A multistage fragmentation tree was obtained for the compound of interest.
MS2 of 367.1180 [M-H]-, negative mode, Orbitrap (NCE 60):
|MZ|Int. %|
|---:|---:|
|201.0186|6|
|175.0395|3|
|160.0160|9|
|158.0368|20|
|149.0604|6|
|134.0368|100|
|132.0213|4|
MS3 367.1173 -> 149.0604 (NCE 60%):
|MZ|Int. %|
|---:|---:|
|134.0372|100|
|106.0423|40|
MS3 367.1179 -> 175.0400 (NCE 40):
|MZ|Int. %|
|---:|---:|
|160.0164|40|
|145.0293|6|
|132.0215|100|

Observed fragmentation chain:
C21H19O6- -(C12H10O4)-> C9H9O2-
C21H19O6- -(C11H12O3)-> C10H7O3-
Assigned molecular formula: C21H20O6. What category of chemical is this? Phenylpropanoids and polyketides > Diarylheptanoids > Linear diarylheptanoids. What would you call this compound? curcumin. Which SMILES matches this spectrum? COc1cc(C=CC(=O)CC(=O)C=Cc2ccc(O)c(OC)c2)ccc1O. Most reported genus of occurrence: Curcuma.
